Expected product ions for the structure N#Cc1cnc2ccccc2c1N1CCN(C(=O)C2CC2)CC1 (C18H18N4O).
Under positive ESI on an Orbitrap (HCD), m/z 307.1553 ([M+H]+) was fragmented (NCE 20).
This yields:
#m/z;intensidade
69.033;5
70.065;4
137.107;5
138.091;36
239.129;29
307.156;100
